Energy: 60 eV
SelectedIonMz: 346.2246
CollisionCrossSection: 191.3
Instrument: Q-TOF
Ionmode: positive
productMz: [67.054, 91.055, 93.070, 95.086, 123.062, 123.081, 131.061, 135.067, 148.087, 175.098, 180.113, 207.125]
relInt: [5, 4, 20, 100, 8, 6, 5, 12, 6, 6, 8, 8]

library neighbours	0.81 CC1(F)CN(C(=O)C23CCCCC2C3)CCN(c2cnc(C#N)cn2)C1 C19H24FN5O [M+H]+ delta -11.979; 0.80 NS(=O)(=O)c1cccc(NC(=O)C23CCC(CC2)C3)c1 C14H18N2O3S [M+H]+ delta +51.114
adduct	[M+H]+
neutral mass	345.2165
formula	C18H27N5O2
fragments	207.125 C10H15N4O+; 180.113 C9H14N3O+; 135.067 C6H7N4+; 95.086 C7H11+; 93.070 C7H9+
rdbe	8
smiles	C1(OC)CC(CNC(=O)C(C)=C2CCCC2)N(c2cc(N)ncn2)C1
